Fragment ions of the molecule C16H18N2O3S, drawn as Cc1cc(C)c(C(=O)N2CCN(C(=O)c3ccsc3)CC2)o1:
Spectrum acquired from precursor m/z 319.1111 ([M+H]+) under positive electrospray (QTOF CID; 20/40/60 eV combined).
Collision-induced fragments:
over 30% at m/z 110.9906; 123.0447.
5 to 30% at m/z 223.0542; 319.1120.
up to 5% at m/z 82.9957.
